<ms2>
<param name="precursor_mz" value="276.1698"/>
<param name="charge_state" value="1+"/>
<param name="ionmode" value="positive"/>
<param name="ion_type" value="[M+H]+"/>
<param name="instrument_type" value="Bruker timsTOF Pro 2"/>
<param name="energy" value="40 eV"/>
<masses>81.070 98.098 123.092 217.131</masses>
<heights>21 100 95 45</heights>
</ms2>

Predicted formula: C15H21N3O2
Can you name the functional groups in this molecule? amide
What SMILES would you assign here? CC(=O)NC1(c2noc(C3CC=CC3)n2)CCCCC1
